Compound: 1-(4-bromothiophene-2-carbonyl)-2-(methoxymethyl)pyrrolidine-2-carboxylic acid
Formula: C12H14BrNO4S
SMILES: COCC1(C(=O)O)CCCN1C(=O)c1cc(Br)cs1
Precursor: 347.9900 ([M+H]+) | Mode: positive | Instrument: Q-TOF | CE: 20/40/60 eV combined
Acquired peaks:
m/z:81.9877 rel:80 ion:C4H2S+; m/z:82.0659 rel:42 ion:C5H8N+; m/z:114.0918 rel:141 ion:C6H12NO+; m/z:116.9339 rel:52; m/z:160.9054 rel:101 ion:C4H2BrS+;
m/z:188.9005 rel:999 ion:C5H2BrOS+; m/z:191.0398 rel:39 ion:C10H9NOS+; m/z:301.9846 rel:221 ion:C11H13BrNO2S+; m/z:315.9638 rel:552 ion:C11H11BrNO3S+; m/z:347.9907 rel:51 ion:C12H15BrNO4S+
CCS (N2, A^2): 165.4
